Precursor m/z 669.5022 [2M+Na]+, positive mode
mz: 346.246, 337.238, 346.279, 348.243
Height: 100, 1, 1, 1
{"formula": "C18H33N3O2", "precursor_ion": "C36H66N6NaO4+", "fragments": "346.246 C18H33N3NaO2+", "instrument": "Bruker timsTOF Pro 2", "collision_energy": "20 eV", "ccs": "262.5"}
